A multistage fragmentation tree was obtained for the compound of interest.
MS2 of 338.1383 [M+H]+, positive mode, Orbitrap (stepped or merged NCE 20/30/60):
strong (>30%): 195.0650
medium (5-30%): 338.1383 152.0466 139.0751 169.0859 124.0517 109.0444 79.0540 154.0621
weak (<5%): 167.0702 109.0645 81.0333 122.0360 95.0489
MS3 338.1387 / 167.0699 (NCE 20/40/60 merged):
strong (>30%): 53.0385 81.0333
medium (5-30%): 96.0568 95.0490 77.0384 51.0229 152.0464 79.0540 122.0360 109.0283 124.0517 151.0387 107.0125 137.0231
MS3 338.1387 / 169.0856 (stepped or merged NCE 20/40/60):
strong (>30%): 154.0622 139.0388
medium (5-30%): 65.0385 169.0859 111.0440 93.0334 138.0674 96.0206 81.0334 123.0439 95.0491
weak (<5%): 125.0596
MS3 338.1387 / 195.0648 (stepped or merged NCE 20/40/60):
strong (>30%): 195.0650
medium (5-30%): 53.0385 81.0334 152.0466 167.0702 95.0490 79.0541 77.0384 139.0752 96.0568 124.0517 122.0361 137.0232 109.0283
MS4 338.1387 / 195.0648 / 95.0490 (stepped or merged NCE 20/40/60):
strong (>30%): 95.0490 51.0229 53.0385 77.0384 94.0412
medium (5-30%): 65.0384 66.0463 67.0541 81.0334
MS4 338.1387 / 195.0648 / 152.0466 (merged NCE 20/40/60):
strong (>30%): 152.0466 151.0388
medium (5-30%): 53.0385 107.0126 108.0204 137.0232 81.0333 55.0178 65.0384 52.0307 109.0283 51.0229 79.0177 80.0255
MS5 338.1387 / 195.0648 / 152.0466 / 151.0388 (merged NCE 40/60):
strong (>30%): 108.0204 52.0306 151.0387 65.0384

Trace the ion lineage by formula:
C20H20NO4+, minus C11H9NO gives C9H11O3+
C20H20NO4+, minus C11H7NO gives C9H13O3+
C20H20NO4+, minus C10H9N gives C10H11O4+, minus C2H3O gives C8H8O3+, minus H gives C8H7O3+
Which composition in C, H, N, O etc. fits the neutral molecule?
C20H19NO4
Top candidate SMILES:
COc1cc(C(=O)Nc2ccc3ccccc3c2)cc(OC)c1OC
